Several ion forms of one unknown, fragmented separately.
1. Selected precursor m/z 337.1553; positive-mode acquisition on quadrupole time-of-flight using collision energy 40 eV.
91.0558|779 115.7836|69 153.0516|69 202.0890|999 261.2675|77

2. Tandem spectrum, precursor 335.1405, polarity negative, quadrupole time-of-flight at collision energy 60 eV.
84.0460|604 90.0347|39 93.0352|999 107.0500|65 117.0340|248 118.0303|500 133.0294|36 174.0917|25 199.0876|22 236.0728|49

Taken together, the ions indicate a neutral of 336.1480 from 337.1553 as [M+H]+, 336.1478 from 335.1405 as [M-H]-.
{"formula": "C20H20N2O3", "fragments": "from the [M+H]+ precursor, 91.0558 C7H7+", "smiles": "O=C(NC1COc2ccccc21)c1cccc(CN2CCCC2=O)c1"}
